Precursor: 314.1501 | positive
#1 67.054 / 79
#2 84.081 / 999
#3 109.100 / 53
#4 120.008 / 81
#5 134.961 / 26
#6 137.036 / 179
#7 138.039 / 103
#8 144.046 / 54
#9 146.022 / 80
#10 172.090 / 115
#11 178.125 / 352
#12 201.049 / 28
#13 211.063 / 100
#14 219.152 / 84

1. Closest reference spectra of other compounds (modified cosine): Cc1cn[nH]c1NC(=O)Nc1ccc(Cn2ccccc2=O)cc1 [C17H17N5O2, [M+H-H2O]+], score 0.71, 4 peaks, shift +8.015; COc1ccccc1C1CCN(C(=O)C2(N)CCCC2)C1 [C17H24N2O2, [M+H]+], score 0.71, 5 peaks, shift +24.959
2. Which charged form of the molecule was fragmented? [M+H]+
3. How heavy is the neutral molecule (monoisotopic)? 313.1426
4. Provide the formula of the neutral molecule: C17H19N3O3
5. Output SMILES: NC(=O)c1c[nH]c(C(=O)N2CCC(Oc3ccccc3)CC2)c1
6. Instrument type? Bruker timsTOF Pro 2
7. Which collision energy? 40 eV
8. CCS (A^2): 174.4
